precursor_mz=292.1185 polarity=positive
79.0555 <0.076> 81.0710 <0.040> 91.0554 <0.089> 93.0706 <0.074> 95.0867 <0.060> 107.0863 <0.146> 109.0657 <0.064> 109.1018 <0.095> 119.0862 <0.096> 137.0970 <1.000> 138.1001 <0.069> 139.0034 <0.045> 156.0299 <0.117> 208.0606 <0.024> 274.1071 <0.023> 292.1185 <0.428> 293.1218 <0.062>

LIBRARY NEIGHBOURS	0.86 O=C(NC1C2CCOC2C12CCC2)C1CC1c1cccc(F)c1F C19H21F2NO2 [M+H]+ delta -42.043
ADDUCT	[M+H]+
CANDIDATE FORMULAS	C10H20F3NO3S (-1.3 ppm), C15H17NO5 (+1.9 ppm), C16H13N5O (-2.7 ppm), C15H18ClN3O (-9.0 ppm), C7H20Cl2FN7 (-10.0 ppm); 28 CHNOPSFCl formulas within 10 ppm
FORMULA	C15H17NO5
FRAGMENTS	156.0299 C6H6NO4+; 137.0970 C9H13O+; 119.0862 C9H11+; 109.1018 C8H13+; 107.0863 C8H11+
RDBE	8
SMILES	O=C(O)c1ccc(C(=O)NC2C3CCOC3C23CCC3)o1
NAME	5-({4-oxaspiro[bicyclo[3.2.0]heptane-6,1'-cyclobutan]-7-yl}carbamoyl)furan-2-carboxylic acid
INSTRUMENT	Bruker timsTOF Pro 2
COLLISION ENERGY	20 eV
CCS	169.1
